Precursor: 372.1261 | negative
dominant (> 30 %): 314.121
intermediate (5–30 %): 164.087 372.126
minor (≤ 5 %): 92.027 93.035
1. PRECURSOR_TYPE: [M-H]-
2. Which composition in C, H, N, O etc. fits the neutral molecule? C20H20FNO5
3. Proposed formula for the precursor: C20H19FNO5-
4. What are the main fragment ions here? 314.121 C18H17FNO3-; 164.087 C10H11FN-; 93.035 C6H5O-
5. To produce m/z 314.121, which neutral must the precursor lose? C2H2O2
6. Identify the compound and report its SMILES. Cc1cc(C2CN(C(=O)c3ccc(OCC(=O)O)cc3)CCO2)ccc1F
7. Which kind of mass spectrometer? Bruker timsTOF Pro 2
8. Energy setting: stepped 20/40/60 eV
9. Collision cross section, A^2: 186.9
